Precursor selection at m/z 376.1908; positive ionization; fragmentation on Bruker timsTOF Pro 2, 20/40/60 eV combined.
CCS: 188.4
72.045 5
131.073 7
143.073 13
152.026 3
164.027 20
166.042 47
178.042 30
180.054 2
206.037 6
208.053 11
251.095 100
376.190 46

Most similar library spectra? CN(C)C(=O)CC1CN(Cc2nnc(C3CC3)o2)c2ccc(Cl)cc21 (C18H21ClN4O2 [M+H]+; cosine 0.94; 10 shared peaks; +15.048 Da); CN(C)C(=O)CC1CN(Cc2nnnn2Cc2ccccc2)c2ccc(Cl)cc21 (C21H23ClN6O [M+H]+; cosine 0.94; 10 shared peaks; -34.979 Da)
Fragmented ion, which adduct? [M+H]+
Candidate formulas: C11H24F3N7O4 (-1.8 ppm), C19H26ClN5O (+2.5 ppm), C12H31FN5O3PS (-9.1 ppm); 65 CHNOPSFCl formulas within 10 ppm
Top-ranked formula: C19H26ClN5O
Formula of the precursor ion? C19H27ClN5O+
Main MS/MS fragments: 251.095 C13H16ClN2O+; 208.053 C11H11ClNO+; 206.037 C11H9ClNO+; 178.042 C10H9ClN+; 166.042 C9H9ClN+; 164.027 C9H7ClN+; 143.073 C10H9N+; 131.073 C9H9N+
What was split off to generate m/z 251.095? C6H11N3
Q: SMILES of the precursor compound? CC(C)Cn1ncnc1CN1CC(CC(=O)N(C)C)c2cc(Cl)ccc21
